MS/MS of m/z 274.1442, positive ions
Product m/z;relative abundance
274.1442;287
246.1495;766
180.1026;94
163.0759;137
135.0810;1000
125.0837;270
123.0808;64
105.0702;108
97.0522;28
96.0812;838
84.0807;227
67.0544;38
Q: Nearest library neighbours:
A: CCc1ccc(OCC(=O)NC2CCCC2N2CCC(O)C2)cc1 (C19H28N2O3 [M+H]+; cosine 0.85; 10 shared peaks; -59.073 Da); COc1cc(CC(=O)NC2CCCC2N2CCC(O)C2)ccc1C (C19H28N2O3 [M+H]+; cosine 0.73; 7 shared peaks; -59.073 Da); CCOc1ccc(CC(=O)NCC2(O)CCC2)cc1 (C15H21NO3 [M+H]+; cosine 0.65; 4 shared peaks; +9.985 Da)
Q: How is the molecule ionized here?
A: [M+H-H2O]+
Q: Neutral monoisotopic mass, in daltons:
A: 291.1471
Q: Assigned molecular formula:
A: C16H21NO4
Q: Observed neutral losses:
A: CO (carbon monoxide) to 246.1495
Q: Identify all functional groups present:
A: carboxylic acid, amide, benzene ring
Q: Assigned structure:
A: Cc1ccc(C)c(OCC(=O)NCC2(C(=O)O)CCC2)c1
Q: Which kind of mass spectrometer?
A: Bruker timsTOF Pro 2
Q: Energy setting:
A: 20 eV
Q: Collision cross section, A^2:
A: 168.2
